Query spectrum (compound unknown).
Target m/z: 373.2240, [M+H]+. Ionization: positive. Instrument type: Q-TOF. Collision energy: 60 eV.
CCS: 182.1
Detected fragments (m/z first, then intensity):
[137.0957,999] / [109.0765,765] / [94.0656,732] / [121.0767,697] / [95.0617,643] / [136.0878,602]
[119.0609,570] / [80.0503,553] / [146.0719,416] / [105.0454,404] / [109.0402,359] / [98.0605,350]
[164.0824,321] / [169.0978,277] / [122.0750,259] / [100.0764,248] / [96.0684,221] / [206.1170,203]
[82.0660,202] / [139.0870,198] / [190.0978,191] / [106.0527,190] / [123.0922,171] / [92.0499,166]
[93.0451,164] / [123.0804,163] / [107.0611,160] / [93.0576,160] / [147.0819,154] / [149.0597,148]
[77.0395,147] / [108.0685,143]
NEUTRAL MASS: 372.2161
PRECURSOR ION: C20H29N4O3+
FORMULA: C20H28N4O3
SMILES: Cc1cc(C)cc(OCCNC(=O)N2CCOC(C)(c3cnn(C)c3)C2)c1
